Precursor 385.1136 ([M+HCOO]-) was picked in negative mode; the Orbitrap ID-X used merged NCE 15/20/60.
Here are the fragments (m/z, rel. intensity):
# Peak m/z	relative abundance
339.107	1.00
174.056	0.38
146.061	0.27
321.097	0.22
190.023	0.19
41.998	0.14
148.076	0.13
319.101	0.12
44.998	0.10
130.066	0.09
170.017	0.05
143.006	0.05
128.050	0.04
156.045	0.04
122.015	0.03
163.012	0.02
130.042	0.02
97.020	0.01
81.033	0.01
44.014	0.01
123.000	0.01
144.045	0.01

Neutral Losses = CH2O2 (formic acid from the adduct) to 339.107
Formula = C15H15F3N4O2
Smiles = O=C(Nc1cnn(CC(F)(F)F)c1)NC1c2ccccc2CC1O
